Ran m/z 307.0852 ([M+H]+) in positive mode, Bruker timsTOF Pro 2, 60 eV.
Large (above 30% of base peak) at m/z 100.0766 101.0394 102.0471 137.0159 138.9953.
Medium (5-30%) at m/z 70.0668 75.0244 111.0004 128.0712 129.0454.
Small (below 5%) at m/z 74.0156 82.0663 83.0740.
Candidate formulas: C15H15ClN2O3 (+2.6 ppm), C12H22Cl2F2S (-2.6 ppm), C10H13ClF2N6O (-9.2 ppm); 69 CHNOPSFCl formulas within 10 ppm
Proposed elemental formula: C15H15ClN2O3
Which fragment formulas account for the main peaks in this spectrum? 128.0712 C6H10NO2+; 111.0004 C6H4Cl+; 100.0766 C5H10NO+; 75.0244 C6H3+; 70.0668 C4H8N+
Anyone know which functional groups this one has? carboxylic acid, tertiary amine, benzene ring, pyrrolidine, aryl chloride
Any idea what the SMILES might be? O=C(O)C1CCCN1Cc1ncc(-c2ccccc2Cl)o1
